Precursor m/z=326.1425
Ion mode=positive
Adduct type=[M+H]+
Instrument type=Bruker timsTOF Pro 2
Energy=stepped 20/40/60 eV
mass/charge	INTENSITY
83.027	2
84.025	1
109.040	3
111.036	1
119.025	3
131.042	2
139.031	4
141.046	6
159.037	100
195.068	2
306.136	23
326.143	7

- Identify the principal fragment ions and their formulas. 306.136 C14H17FN5O2+; 159.037 C6H5F2N2O+; 141.046 C6H6FN2O+
- Which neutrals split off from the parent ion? FH (hydrogen fluoride) to 306.136
- Molecular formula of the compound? C14H17F2N5O2
- How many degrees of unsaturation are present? 8
- Translate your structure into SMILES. Cc1noc(C2CCN(C(=O)c3cnn(C)c3C(F)F)CC2)n1
